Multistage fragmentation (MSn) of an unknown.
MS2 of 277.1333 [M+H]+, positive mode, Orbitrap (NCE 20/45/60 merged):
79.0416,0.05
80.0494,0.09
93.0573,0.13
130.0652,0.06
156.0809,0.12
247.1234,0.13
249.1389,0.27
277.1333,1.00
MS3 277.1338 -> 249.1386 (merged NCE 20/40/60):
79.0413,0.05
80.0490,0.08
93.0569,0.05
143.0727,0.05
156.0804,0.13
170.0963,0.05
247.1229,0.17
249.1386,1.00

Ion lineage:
C18H17N2O+ -(CO)-> C17H17N2+
1. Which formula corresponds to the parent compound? C18H16N2O
2. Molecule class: Organoheterocyclic compounds > Pyridines and derivatives
3. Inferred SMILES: c1cnccc1C=C1CCCC(=Cc2ccncc2)C1=O
4. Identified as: SC66
